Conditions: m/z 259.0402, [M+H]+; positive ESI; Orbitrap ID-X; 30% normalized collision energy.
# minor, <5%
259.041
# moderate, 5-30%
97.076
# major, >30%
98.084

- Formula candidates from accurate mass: C14H7FO4 (+0.3 ppm), C11H12Cl2N2O (+1.0 ppm), C8H11N4O2PS (-4.3 ppm), C8H8FN4O3P (+4.3 ppm); 19 CHNOPSFCl formulas within 5 ppm
- Suggest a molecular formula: C11H12Cl2N2O
- Functional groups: benzene ring; aryl chloride
- Name: Lofexidine
- Which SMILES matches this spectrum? CC(Oc1c(Cl)cccc1Cl)C1=NCCN1
